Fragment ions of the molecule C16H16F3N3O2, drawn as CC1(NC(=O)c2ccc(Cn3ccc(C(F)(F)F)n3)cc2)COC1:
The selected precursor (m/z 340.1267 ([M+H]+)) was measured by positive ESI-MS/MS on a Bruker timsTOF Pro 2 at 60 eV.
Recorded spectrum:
[77.0387: 27 = C6H5+ / 89.0389: 100 = C7H5+ / 104.0500: 18 = C7H6N+ / 105.0341: 28 / 106.0658: 38 / 116.0500: 30 = C8H6N+ / 128.0495: 5 = C9H6N+ / 129.0558: 9 = C9H7N+ / 147.0171: 16 = C5H2F3N2+ / 155.0610: 54 / 158.0400: 6 / 178.0469: 8 / 205.0577: 26 = C11H7F2N2+ / 225.0638: 17 = C11H8F3N2+ / 252.0739: 6 = C12H9F3N3+ / 253.0619: 7]
CCS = 183.5
